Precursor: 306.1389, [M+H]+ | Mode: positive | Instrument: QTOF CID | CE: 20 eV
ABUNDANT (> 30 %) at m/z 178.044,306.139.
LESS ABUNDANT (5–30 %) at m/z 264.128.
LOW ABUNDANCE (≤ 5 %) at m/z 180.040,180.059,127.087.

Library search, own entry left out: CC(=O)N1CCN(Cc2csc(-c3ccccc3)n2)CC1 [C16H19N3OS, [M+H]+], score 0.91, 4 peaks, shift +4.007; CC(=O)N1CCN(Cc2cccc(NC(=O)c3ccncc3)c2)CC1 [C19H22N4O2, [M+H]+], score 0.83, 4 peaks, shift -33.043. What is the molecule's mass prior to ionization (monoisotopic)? 305.1310. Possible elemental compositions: C9H22F2N3O4P (+0.1 ppm), C10H22ClF2N3O3 (-0.5 ppm), C15H25Cl2NO (+1.0 ppm), C14H19N5OS (+1.9 ppm), C16H20ClN3O (+7.0 ppm); 28 CHNOPSFCl formulas within 10 ppm. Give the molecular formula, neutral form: C14H19N5OS. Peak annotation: 264.128 C12H18N5S+; 178.044 C8H8N3S+. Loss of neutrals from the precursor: C2H2O (ketene) to 264.128. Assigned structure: CC(=O)N1CCN(Cc2csc(-c3cnn(C)c3)n2)CC1.
